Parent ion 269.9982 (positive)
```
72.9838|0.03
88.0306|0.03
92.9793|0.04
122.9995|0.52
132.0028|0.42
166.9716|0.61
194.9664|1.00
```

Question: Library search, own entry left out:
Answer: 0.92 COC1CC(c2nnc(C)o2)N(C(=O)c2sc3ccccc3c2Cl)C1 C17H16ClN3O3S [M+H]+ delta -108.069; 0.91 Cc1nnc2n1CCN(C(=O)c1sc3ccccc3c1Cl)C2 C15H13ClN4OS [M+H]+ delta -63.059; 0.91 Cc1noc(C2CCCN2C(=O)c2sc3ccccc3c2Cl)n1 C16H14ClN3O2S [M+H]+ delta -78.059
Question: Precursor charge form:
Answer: [M+H]+
Question: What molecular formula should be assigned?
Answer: C11H8ClNO3S
Question: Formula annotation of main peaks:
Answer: 194.9664 C9H4ClOS+, 166.9716 C8H4ClS+, 132.0028 C8H4S+
Question: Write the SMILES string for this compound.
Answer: O=C(O)CNC(=O)c1sc2ccccc2c1Cl
Question: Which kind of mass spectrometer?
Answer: Orbitrap ID-X, MSn scans merged into one pseudo-MS2
Question: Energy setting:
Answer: merged NCE 15/20/40/60
